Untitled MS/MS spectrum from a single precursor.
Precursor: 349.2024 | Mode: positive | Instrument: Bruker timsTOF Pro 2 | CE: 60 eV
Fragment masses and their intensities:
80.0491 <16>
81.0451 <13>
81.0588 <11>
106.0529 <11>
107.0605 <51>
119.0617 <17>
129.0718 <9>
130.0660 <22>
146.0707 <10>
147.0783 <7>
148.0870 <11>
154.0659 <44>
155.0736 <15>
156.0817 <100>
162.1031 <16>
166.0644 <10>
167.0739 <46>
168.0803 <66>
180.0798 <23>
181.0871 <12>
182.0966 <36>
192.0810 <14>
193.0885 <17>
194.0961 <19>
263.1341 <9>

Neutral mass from [M+H]+: 349.2024 - 1.0073 = 348.1951 Da.
Of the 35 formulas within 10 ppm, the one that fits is C21H24N4O (+0.3 ppm, RDBE 12).
Product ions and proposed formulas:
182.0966 C13H12N+, loss of C8H13N3O
180.0798 C13H10N+, loss of C8H15N3O
168.0803 C12H10N+, loss of C9H15N3O
167.0739 C12H9N+, loss of C9H16N3O
156.0817 C11H10N+, loss of C10H15N3O
154.0659 C11H8N+, loss of C10H17N3O
107.0605 C6H7N2+, loss of C15H18N2O
The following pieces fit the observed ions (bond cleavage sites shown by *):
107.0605 *Cc1nc(*)cc(C)n1
Matched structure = 4-{1-[2-(methoxymethyl)-6-methylpyrimidin-4-yl]piperidin-4-yl}quinoline, C21H24N4O, COCc1nc(C)cc(N2CCC(c3ccnc4ccccc34)CC2)n1
